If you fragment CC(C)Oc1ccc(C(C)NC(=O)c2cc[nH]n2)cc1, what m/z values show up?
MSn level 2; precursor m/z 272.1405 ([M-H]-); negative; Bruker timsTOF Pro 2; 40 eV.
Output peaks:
67.030=0.06 (C3H3N2-)
92.027=0.06
93.035=0.07 (C6H5O-)
118.029=0.22
120.045=0.71
134.060=1.00 (C8H8NO-)
143.061=0.13
214.063=0.41 (C11H8N3O2-)
